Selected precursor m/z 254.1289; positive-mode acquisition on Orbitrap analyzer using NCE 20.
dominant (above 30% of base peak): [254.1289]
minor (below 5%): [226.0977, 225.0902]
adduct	[M+H]+
neutral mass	253.1215
candidate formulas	C15H15N3O (+0.4 ppm), C7H17ClFN7 (-0.7 ppm), C7H19N5O3S (+3.0 ppm), C12H16FN3O2 (-4.1 ppm)
formula	C15H15N3O
name	Ethacridine
smiles	Nc1ccc2c(N)c3cc(OCC)ccc3nc2c1
